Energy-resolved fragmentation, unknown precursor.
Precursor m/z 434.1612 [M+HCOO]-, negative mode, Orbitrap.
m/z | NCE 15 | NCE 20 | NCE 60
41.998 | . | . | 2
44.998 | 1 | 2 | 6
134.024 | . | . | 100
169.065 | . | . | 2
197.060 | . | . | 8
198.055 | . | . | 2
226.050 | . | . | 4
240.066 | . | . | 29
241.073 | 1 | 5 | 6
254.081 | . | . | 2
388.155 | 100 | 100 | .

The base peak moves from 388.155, C24H22NO4-, at the lowest energy to 134.024, C7H4NO2-, at the highest.
1. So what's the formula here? C24H23NO4
2. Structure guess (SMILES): CCC(Oc1cccc(NC(=O)c2cccc(OC)c2)c1)C(=O)c1ccccc1
